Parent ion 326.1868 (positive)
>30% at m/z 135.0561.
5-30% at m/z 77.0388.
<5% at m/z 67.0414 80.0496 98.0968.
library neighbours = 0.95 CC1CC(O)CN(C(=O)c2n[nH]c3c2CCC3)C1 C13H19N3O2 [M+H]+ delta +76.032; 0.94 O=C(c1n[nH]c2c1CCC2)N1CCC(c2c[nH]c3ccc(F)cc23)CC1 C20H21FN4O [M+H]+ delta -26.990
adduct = [M+H]+
neutral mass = 325.1790
formula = C19H23N3O2
groups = amide; benzene ring; piperidine; pyrazole
smiles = O=C(c1n[nH]c2c1CCC2)N1CCCC(COc2ccccc2)C1
instrument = Bruker timsTOF Pro 2
collision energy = 60 eV
ccs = 175.0
